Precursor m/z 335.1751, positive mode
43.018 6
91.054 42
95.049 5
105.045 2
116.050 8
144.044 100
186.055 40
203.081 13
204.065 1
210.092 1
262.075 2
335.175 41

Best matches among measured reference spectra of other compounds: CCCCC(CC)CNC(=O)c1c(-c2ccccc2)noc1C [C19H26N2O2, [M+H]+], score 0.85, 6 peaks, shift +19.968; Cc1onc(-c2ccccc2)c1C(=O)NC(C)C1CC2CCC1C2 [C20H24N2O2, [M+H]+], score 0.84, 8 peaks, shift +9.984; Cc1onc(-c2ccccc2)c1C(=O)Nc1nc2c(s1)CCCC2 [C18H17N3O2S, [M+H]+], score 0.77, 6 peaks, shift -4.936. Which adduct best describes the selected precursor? [M+H]+. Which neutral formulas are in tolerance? C13H23F5N2O2 (-0.4 ppm), C21H22N2O2 (-0.9 ppm), C18H26ClF3 (+0.9 ppm), C12H24FN6O2P (-1.2 ppm), C14H22N8S (-3.0 ppm); 19 CHNOPSFCl formulas within 5 ppm. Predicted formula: C21H22N2O2. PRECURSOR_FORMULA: C21H23N2O2+. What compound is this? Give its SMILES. Cc1onc(-c2ccccc2)c1C(=O)NC(C)CCc1ccccc1. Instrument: Orbitrap ID-X. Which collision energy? merged NCE 20/30/60.
